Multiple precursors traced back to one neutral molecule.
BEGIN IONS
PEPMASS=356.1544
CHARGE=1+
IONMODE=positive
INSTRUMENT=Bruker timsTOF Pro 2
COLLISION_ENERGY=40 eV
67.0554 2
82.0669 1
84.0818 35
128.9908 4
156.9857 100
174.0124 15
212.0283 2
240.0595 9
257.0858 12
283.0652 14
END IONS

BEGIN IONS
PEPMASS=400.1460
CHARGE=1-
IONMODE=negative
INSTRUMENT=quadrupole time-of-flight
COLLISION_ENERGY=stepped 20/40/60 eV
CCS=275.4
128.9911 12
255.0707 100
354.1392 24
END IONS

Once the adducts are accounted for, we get 355.1471 from 356.1544 as [M+H]+, 355.1478 from 400.1460 as [M+HCOO]-.
formula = C17H23ClFN3O2
fragments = from the [M+H]+ precursor, 283.0652 C13H13ClFN2O2+; 257.0858 C12H15ClFN2O+; 174.0124 C7H6ClFNO+; 156.9857 C7H3ClFO+; 84.0818 C5H10N+
smiles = CC(C)(C)NC(=O)N1CCC(NC(=O)c2ccc(F)c(Cl)c2)CC1
